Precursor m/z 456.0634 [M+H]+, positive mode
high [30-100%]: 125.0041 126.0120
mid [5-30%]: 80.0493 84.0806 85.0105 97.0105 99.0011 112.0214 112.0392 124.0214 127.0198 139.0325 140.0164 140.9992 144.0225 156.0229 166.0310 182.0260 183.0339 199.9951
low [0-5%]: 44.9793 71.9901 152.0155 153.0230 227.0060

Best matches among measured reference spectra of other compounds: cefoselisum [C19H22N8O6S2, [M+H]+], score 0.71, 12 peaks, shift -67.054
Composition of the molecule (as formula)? C16H17N5O7S2
Which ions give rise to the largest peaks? 183.0339 C6H7N4OS+, 144.0225 C4H6N3OS+, 140.9992 C4H3N3OS+, 140.0164 C6H6NOS+, 127.0198 C4H5N3S+, 126.0120 C4H4N3S+, 125.0041 C4H3N3S+, 112.0214 C5H6NS+
double_bond_equivalents: 11
Library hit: cefotaxime
Resolved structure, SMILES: CON=C(C(=O)NC1C(=O)N2C(C(=O)O)=C(COC(C)=O)CSC12)c1csc(N)n1
Literature-reported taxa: Melodinus khasianus, Melodinus cochinchinensis
Instrument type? Orbitrap ID-X
Which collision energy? NCE 60
